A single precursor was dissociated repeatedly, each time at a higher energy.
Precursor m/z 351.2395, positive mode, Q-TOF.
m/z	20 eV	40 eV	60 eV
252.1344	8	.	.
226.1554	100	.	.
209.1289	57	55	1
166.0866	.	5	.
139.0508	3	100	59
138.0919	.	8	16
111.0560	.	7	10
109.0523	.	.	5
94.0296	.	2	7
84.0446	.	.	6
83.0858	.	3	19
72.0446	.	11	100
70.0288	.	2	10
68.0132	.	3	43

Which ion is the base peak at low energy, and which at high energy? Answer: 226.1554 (C11H20N3O2+) and 72.0446 (C3H6NO+), respectively.
ADDUCT	[M+H]+
FRAGMENTS	226.1554 C11H20N3O2+, 209.1289 C11H17N2O2+, 139.0508 C6H7N2O2+, 138.0919 C8H12NO+, 83.0858 C6H11+, 72.0446 C3H6NO+, 68.0132 C3H2NO+
FORMULA	C18H30N4O3
SMILES	CCC(CC)c1cc(C(=O)NCCNC(=O)NC2CCCCC2)on1
